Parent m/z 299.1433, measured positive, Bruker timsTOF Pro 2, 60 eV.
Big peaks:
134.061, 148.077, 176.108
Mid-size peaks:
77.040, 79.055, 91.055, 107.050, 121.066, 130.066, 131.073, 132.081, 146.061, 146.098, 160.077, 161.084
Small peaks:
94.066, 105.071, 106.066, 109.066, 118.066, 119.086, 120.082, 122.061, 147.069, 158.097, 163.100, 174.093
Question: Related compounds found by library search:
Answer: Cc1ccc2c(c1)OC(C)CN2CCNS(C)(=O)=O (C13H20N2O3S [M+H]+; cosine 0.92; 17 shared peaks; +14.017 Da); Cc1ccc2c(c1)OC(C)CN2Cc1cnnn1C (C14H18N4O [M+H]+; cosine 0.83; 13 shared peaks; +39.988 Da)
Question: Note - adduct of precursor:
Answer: [M+H]+
Question: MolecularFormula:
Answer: C14H22N2O3S
Question: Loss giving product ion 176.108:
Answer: C3H9NO2S
Question: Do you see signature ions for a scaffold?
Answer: 77.040 = phenyl
Question: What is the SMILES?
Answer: Cc1ccc2c(c1)N(CCNS(=O)(=O)CC)CC(C)O2
